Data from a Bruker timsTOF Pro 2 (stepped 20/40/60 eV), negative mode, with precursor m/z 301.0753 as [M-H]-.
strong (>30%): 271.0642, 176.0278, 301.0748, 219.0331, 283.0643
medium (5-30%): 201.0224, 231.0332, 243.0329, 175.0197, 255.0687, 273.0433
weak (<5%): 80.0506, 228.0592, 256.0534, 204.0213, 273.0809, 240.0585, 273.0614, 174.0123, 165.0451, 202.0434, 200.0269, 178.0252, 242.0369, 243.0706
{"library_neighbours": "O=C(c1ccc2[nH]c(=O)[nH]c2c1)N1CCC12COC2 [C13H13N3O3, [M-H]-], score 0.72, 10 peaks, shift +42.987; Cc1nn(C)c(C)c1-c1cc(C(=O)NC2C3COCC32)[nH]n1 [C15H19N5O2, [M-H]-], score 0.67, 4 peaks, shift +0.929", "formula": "C16H15ClN2O2", "fragments": "283.0643 C16H12ClN2O-, 271.0642 C15H12ClN2O-, 219.0331 C11H8ClN2O-, 201.0224 C11H6ClN2-, 176.0278 C10H7ClN-", "neutral_losses": "H2O (water) to 283.0643, CH2O (formaldehyde) to 271.0642", "smiles": "O=C(c1cc(-c2ccc(Cl)cc2)c[nH]1)N1CCC12COC2", "name": "1-[4-(4-chlorophenyl)-1H-pyrrole-2-carbonyl]-6-oxa-1-azaspiro[3.3]heptane"}
